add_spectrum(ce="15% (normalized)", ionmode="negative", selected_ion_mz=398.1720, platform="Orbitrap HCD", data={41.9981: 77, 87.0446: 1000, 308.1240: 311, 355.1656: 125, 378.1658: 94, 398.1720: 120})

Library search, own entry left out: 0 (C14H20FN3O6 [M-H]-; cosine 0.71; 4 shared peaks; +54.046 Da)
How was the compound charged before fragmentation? [M-H]-
Monoisotopic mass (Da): 399.1806
Formula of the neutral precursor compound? C18H26FN3O6
Deduced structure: CC(C)C(=O)OCC1OC(n2ccc(N)nc2=O)C(C)(F)C1OC(=O)C(C)C
Compound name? Mericitabine
